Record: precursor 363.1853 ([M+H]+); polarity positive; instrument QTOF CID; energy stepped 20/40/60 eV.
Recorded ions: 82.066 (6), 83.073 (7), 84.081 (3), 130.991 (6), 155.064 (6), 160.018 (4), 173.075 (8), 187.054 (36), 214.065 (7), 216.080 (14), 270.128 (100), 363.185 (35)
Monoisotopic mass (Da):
362.1776
PRECURSOR_FORMULA:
C18H27N4O2S+
Dominant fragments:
270.128 C12H20N3O2S+; 216.080 C8H14N3O2S+; 187.054 C7H11N2O2S+
What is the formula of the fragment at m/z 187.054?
C7H11N2O2S+
Fragment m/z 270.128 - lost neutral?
C6H7N
Are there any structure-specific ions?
84.081 = tetrahydropyridinium (piperidine type)
What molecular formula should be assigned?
C18H26N4O2S
Total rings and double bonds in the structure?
8
Does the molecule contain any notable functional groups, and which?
aniline nitrogen, sulfonamide, benzene ring, piperidine, imidazole
Give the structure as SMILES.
CC(C)Cn1cnc(S(=O)(=O)N2CCCC(Nc3ccccc3)C2)c1
